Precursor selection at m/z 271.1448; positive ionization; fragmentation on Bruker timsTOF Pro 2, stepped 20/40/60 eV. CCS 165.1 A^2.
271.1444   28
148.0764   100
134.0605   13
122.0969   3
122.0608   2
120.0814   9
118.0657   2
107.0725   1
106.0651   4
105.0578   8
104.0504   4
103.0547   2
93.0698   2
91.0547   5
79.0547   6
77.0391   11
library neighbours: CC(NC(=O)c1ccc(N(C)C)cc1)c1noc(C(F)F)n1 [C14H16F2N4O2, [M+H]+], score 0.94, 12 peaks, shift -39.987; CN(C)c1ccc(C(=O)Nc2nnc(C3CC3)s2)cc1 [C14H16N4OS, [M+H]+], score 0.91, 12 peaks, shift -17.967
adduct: [M+H]+
neutral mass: 270.1368
formula: C16H18N2O2
fragments: 148.0764 C9H10NO+; 134.0605 C8H8NO+; 77.0391 C6H5+
diagnostic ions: 77.0391 = phenyl
smiles: c1(OC)ccc(NC(=O)c2ccc(N(C)C)cc2)cc1
